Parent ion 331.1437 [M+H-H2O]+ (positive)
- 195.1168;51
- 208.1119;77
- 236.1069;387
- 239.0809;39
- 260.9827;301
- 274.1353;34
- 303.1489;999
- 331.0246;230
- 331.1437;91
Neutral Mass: 348.1474
Formula: C21H20N2O3
Smiles: Cc1ccc(C(O)(C(=O)NN=Cc2ccco2)c2ccc(C)cc2)cc1
Instrument: Orbitrap ID-X
Collision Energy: NCE 20
